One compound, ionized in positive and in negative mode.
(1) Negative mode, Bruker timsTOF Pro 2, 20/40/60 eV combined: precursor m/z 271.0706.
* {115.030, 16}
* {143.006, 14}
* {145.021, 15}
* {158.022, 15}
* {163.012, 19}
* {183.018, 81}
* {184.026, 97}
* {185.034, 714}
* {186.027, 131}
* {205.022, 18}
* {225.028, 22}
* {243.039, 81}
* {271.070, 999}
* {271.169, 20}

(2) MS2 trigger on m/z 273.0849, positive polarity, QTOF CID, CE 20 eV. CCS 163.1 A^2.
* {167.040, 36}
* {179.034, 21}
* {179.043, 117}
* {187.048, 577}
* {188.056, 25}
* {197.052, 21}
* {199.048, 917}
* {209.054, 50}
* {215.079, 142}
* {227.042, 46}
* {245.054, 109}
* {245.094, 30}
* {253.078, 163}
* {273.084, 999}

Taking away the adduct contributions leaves 272.0779 from 271.0706 as [M-H]-, 272.0776 from 273.0849 as [M+H]+.
Which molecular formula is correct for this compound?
C12H11F3N2O2
Major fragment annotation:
from the [M-H]- precursor, 243.039 C10H6F3N2O2-; 185.034 C8H4F3N2-; 184.026 C8H3F3N2-; 183.018 C8H2F3N2-
Proposed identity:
N-[4-cyano-3-(trifluoromethyl)phenyl]-2-ethoxyacetamide
Canonical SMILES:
CCOCC(=O)Nc1ccc(C#N)c(C(F)(F)F)c1
